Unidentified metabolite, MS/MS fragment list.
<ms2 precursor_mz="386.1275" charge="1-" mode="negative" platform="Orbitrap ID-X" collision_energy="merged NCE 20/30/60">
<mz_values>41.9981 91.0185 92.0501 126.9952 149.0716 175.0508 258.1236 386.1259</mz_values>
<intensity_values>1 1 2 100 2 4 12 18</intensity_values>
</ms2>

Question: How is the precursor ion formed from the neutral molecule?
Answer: [M-H]-
Question: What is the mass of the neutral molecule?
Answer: 387.1350
Question: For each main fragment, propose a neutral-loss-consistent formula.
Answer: 258.1236 C14H16N3O2-; 175.0508 C9H7N2O2-; 126.9952 C6H4ClO-
Question: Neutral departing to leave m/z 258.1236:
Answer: C6H5ClO
Question: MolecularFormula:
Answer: C20H22ClN3O3
Question: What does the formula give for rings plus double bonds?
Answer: 11
Question: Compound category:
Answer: N-phenylureas
Question: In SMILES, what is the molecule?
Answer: CNC(=O)c1cccc(NC(=O)N2CCC(Oc3ccccc3Cl)CC2)c1
